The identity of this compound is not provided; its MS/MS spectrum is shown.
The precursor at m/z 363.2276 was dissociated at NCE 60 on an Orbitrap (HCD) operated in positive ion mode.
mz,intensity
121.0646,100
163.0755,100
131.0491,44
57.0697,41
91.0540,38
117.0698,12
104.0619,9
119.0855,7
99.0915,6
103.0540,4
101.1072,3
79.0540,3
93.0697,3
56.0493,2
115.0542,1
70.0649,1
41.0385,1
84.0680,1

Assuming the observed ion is [M+H]+, M is 363.2276 - 1.0073 = 362.2203 Da.
16 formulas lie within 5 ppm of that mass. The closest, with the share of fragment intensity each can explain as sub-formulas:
C18H32F2N2OS 0.0 ppm, 57%
C20H30N2O4 -0.6 ppm, 100%
C14H31N6O3P +2.2 ppm, 84%
C13H30N8O2S -2.5 ppm, 57%
C13H27FN8O3 +3.6 ppm, 57%
On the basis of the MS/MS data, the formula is C20H30N2O4 (-0.6 ppm; 7 rings and double bonds).
Going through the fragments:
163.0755 C10H11O2+, loss of C10H20N2O2
131.0491 C9H7O+, loss of C11H24N2O3
121.0646 C8H9O+, loss of C12H22N2O3
119.0855 C9H11+, loss of C11H20N2O4
117.0698 C9H9+, loss of C11H22N2O4
104.0619 C8H8+, loss of C12H23N2O4
99.0915 C5H11N2+, loss of C15H20O4
91.0540 C7H7+, loss of C13H24N2O4; benzyl/tropylium
57.0697 C4H9+, loss of C16H22N2O4; butyl cation
Substructures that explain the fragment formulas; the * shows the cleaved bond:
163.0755 *Cc1ccc(CC(=O)OC)cc1
131.0491 *Cc1ccc(CC(*)=O)cc1
121.0646 *C(=O)Cc1ccc(*)cc1
104.0619 *Cc1ccc(C*)cc1
Verdict: c1cc(CC(=O)OC)ccc1CN1CCN(C(=O)OC(C)(C)C)C(C)C1 (formula C20H30N2O4).
